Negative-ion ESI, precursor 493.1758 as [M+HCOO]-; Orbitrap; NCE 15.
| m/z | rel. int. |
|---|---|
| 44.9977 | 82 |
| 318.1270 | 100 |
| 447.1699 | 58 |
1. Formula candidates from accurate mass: C15H26F5N6O2P (+0.2 ppm), C21H28N4O5S (-1.0 ppm), C21H34ClO6P (-1.2 ppm), C22H34Cl2O5 (-1.6 ppm); 105 CHNOPSFCl formulas within 5 ppm
2. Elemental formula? C21H28N4O5S
3. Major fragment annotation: 447.1699 C21H27N4O5S-, 318.1270 C16H20N3O2S-, 44.9977 CHO2-
4. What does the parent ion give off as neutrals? CH2O2 (formic acid from the adduct) to 447.1699
5. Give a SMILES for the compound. COC(=O)C(C)NC(=O)N1CCCN(C2=NS(=O)(=O)C(c3ccc(C)cc3)=C2C)CC1
6. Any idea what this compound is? METHYL N-({4-[4-METHYL-5-(4-METHYLPHENYL)-1,1-DIOXIDO-3-ISOTHIAZOLYL]-1,4-DIAZEPAN-1-YL}CARBONYL)ALANINATE
